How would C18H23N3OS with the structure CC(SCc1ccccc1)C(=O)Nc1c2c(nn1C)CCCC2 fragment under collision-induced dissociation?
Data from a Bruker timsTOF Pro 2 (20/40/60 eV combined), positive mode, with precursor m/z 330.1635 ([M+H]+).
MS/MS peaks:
91.0545 / 0.153 [C7H7+]; 108.0745 / 0.023; 110.0718 / 0.037 [C5H8N3+]; 135.0925 / 0.048 [C8H11N2+]; 136.0510 / 0.025 [C6H6N3O+]; 136.0895 / 0.046; 150.1035 / 0.054 [C8H12N3+]; 152.1188 / 0.252 [C8H14N3+]; 153.1171 / 0.026; 178.1247 / 0.433; 330.1655 / 1.000 [C18H24N3OS+]
Collision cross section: 176.4
